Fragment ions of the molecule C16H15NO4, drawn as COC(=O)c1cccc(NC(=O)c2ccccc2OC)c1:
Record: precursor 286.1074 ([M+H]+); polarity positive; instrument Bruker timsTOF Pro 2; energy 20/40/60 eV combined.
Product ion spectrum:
77.0388 29 C6H5+
79.0544 3 C6H7+
92.0262 11 C6H4O+
120.0211 2 C7H4O2+
135.0449 100 C8H7O2+
254.0816 18 C15H12NO3+
286.1077 8 C16H16NO4+
Ion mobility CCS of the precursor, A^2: 167.9
